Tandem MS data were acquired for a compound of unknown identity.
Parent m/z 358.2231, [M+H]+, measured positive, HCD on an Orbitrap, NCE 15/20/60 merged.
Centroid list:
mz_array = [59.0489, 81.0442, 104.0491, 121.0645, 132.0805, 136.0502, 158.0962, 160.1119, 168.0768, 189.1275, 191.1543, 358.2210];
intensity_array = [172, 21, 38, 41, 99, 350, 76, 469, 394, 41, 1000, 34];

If [M+H]+ is correct, the neutral compound is 358.2231 - 1.0073 = 357.2158 Da.
Got 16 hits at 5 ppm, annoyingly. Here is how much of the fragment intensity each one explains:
C14H28ClN9 +0.6 ppm, 76%
C19H27N5O2 -1.8 ppm, 100%
C10H29FN9O2P -2.1 ppm, 65%
C11H29ClFN9O -2.6 ppm, 59%
Alternative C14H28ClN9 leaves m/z 59.0489 unexplained; C19H27N5O2 annotates it as C3H7O+.
Taking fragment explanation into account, C19H27N5O2 ranks highest (-1.8 ppm; RDBE 9).
Interpretation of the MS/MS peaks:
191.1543 C12H19N2+, loss of C7H9N3O2
168.0768 C7H10N3O2+, loss of C12H18N2
160.1119 C11H14N+, loss of C8H14N4O2
158.0962 C11H12N+, loss of C8H16N4O2
136.0502 C6H6N3O+, loss of C13H22N2O
132.0805 C9H10N+, loss of C10H18N4O2
104.0491 C7H6N+, loss of C12H22N4O2
59.0489 C3H7O+, loss of C16H21N5O
For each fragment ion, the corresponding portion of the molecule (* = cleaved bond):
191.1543 *N(C)C1CCCN(c2ccccc2)C1
168.0768 *C(=O)Nc1ccn(CCOC)n1
160.1119 *C1CCCN(c2ccccc2)C1
158.0962 *C1CCCN(c2ccccc2)C1
We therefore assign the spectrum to c1ccccc1N1CCCC(N(C)C(=O)Nc2ccn(CCOC)n2)C1, a compound of formula C19H27N5O2.
